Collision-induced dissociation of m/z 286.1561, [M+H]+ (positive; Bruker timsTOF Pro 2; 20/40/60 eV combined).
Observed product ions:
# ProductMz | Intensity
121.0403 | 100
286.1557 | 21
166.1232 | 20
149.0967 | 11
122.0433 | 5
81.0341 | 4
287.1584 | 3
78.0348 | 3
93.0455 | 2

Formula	C16H19N3O2
Rdbe	9
Smiles	CC1CCN(C(=O)Nc2cccnc2)C(c2ccco2)C1
